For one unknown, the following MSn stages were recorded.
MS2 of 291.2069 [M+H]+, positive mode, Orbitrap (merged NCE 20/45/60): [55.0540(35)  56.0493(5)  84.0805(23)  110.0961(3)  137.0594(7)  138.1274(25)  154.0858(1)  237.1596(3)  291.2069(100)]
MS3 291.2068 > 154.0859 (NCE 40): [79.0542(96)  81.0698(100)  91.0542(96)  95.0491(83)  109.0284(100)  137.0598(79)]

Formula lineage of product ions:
C17H27N2O2+ -(C9H15N)-> C8H12NO2+
Q: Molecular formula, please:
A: C17H26N2O2
Q: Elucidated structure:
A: CC(C)c1ccoc1C(=O)NC1CCN(CC2CC2)CC1
